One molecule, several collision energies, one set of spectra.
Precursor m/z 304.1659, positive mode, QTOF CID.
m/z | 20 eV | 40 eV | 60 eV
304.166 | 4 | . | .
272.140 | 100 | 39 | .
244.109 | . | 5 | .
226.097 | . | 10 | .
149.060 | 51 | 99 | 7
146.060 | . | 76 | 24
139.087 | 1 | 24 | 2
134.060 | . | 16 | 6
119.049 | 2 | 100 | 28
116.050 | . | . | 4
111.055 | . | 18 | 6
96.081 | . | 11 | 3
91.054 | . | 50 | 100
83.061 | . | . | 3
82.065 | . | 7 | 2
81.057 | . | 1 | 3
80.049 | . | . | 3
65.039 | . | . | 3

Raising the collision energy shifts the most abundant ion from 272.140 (C15H18N3O2+) to 91.054 (C7H7+).
In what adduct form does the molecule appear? [M+H]+. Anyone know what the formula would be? C16H21N3O3. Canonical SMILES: c1ccc(C(=O)N2CCC3C(C2)NC(=O)N3C)c(COC)c1.
